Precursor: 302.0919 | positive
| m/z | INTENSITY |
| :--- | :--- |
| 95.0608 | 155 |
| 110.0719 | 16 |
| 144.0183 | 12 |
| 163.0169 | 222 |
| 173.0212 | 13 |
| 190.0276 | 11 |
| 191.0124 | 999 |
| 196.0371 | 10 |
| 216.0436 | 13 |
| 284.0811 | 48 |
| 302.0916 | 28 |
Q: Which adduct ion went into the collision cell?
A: [M+H]+
Q: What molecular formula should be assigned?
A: C13H11F4N3O
Q: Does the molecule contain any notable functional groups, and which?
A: amide, benzene ring, pyrazole, trifluoromethyl, aryl fluoride
Q: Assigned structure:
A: Cc1n[nH]c(C)c1NC(=O)c1ccc(F)c(C(F)(F)F)c1
Q: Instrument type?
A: Bruker timsTOF Pro 2
Q: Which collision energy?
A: 40 eV
Q: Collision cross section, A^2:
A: 173.5
